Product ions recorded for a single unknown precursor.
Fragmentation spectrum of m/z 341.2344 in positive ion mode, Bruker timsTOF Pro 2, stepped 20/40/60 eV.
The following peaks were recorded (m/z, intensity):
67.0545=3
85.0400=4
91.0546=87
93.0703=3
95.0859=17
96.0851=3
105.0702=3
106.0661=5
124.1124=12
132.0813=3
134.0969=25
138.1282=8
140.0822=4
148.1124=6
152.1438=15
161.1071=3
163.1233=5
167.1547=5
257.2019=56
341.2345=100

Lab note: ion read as [M+H]+, so M = 341.2344 - 1.0073 = 340.2271 Da.
Accurate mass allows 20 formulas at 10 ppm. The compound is C20H28N4O (+2.4 ppm, 9 rings plus double bonds).
Can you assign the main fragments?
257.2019 C17H25N2+, loss of C3H4N2O
152.1438 C10H18N+, loss of C10H11N3O
138.1282 C9H16N+, loss of C11H13N3O
134.0969 C9H12N+, loss of C11H17N3O
124.1124 C8H14N+, loss of C12H15N3O
95.0859 C7H11+, loss of C13H18N4O
91.0546 C7H7+, loss of C13H22N4O; benzyl/tropylium
Substructures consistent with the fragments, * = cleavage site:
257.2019 *CN1CCN(Cc2ccccc2)C2(CCCCC2)C1
134.0969 *CCN(*)Cc1ccccc1
95.0859 *CC1(*)CCCCC1
91.0546 *Cc1ccccc1
Formula C20H28N4O - structure Cc1nnc(CN2CCN(Cc3ccccc3)C3(CCCCC3)C2)o1.
